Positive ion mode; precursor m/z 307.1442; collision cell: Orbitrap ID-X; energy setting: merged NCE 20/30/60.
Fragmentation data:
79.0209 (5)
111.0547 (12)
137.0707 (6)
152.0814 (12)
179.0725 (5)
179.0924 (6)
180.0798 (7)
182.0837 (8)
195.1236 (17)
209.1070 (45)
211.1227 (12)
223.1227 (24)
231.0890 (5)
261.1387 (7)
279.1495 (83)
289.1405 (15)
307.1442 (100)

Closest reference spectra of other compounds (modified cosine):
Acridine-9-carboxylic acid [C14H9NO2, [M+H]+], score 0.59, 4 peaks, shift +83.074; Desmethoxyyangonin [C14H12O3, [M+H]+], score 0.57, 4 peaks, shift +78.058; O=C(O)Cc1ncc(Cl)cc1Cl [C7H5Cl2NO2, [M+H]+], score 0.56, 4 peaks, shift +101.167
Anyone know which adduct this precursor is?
[M+H-H2O]+
Identify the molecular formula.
C19H20N2O3
Which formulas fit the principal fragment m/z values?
279.1495 C18H19N2O+, 223.1227 C15H15N2+, 209.1070 C14H13N2+
Rings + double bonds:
11
Present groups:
carboxylic acid; amide; benzene ring; indole
What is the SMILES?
CCn1c2ccccc2c2cc(NC(=O)CCCC(=O)O)ccc21
